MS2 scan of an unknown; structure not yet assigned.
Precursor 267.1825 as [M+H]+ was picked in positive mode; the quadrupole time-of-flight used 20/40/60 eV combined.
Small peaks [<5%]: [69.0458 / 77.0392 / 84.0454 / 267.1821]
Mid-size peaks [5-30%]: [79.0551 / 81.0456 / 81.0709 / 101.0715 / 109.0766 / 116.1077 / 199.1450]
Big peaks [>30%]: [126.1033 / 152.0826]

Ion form [M+H]+; neutral M computed as 267.1825 - 1.0073 = 266.1752.
The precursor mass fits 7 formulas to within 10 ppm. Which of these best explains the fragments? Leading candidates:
C11H27N2O3P -2.7 ppm, 71%
C12H27ClN2O2 -3.3 ppm, 31%
C13H22N4O2 +3.6 ppm, 100%
C8H23ClN8 +6.8 ppm, 36%
The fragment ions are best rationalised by C13H22N4O2 (delta +3.6 ppm, RDBE 5).
Product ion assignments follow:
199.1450 C10H19N2O2+, loss of C3H4N2
152.0826 C7H10N3O+, loss of C6H13NO
126.1033 C6H12N3+, loss of C7H11NO2
109.0766 C6H9N2+, loss of C7H14N2O2
101.0715 C4H9N2O+, loss of C9H14N2O
81.0709 C6H9+, loss of C7H14N4O2
81.0456 C4H5N2+, loss of C9H18N2O2
Substructures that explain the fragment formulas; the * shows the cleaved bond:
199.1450 *CC(C)NC(=O)NC1CCC(O)CC1
152.0826 *C(=O)NC(C)Cn1cccn1
126.1033 *NC(C)Cn1cccn1
109.0766 *C(C)Cn1cccn1
Match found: C13H22N4O2 / CC(Cn1cccn1)NC(=O)NC1CCC(O)CC1
